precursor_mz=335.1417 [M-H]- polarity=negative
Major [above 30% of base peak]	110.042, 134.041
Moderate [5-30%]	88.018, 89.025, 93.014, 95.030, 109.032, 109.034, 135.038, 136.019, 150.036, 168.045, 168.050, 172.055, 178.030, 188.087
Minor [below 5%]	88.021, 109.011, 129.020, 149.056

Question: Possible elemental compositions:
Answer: C9H23ClF2N6O3 (+0.5 ppm), C17H21FN2O4 (+1.3 ppm), C15H23F3N2OS (+2.0 ppm), C13H25F4O3P (+3.7 ppm), C13H17FN8O2 (+9.3 ppm); 51 CHNOPSFCl formulas within 10 ppm
Question: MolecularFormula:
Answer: C17H21FN2O4
Question: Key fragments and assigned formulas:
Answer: 150.036 C8H5FNO-; 134.041 C8H5FN-; 110.042 C6H5FN-; 109.034 C6H4FN-; 109.011 C6H2FO-; 95.030 C6H4F-; 93.014 C6H2F-; 88.018 C6H2N-
Question: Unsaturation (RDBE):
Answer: 8
Question: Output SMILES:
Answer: COC(=O)c1ccc(F)cc1NC(=O)CC1CCCCN1C(C)=O
Question: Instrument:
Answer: Bruker timsTOF Pro 2
Question: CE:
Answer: 60 eV
Question: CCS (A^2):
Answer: 178.5
